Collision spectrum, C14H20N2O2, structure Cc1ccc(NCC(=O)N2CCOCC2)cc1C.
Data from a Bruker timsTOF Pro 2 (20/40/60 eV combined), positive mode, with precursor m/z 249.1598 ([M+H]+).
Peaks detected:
DOMINANT (above 30% of base peak): m/z 134.0974 [C9H12N+]
INTERMEDIATE (5-30%): m/z 77.0390 [C6H5+]; 79.0546; 88.0759 [C4H10NO+]; 91.0550 [C7H7+]; 105.0707 [C8H9+]; 106.0732; 249.1602 [C14H21N2O2+]
MINOR (below 5%): m/z 103.0551 [C8H7+]; 107.0843 [C8H11+]; 118.0660 [C8H8N+]; 119.0734 [C8H9N+]
Ion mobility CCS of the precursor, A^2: 163.2
